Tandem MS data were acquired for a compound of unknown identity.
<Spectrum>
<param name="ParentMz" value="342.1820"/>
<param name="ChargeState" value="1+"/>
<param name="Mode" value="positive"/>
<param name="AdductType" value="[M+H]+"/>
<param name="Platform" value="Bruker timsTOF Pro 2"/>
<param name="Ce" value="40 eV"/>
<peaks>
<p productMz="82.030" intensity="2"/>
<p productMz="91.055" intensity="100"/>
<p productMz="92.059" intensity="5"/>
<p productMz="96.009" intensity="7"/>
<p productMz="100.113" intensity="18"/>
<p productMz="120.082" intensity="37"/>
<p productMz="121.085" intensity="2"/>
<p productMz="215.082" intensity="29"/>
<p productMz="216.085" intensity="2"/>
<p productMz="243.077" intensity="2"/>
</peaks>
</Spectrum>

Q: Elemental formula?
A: C19H23N3O3
Q: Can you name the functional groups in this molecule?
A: amide; benzene ring; piperidine; pyrimidine
Q: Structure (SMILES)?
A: CC1CCN(C(=O)Cn2c(=O)ccn(Cc3ccccc3)c2=O)CC1
Q: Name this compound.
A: 1-benzyl-3-[2-(4-methylpiperidin-1-yl)-2-oxoethyl]-1,2,3,4-tetrahydropyrimidine-2,4-dione
